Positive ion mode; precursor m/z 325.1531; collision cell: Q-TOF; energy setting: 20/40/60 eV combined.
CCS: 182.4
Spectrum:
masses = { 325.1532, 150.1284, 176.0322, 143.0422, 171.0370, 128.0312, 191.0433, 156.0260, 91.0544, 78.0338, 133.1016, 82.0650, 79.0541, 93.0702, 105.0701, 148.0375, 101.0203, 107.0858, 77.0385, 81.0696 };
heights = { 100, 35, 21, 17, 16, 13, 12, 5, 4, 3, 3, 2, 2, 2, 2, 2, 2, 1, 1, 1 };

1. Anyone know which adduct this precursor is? [M+H]+
2. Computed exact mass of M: 324.1449
3. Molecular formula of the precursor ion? C17H20F3N2O+
4. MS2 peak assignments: 176.0322 C7H5F3NO+; 171.0370 C7H5F2N2O+; 128.0312 C6H4F2N+
5. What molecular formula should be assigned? C17H19F3N2O
6. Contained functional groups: amide, pyridine, trifluoromethyl
7. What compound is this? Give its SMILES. O=C(NC1CC2CC1C1CCCC21)c1ccc(C(F)(F)F)nc1
